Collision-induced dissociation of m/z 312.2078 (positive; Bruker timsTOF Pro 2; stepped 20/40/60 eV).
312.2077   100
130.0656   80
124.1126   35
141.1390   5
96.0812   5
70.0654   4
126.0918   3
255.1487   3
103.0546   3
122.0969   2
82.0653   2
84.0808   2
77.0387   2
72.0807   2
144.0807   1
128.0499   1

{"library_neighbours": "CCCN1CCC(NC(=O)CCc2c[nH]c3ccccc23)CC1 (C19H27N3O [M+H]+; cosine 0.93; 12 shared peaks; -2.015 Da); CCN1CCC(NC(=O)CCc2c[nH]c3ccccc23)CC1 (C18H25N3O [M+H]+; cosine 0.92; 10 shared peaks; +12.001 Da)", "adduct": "[M+H]+", "candidate_formulas": "C16H26FN3O2 (-1.2 ppm), C19H25N3O (+2.4 ppm), C18H30ClNO (-3.4 ppm), C13H30ClN3O3 (+9.5 ppm); 15 CHNOPSFCl formulas within 10 ppm", "formula": "C19H25N3O", "smiles": "O=C(CCc1c[nH]c2ccccc12)NC1CCN(C2CC2)CC1"}
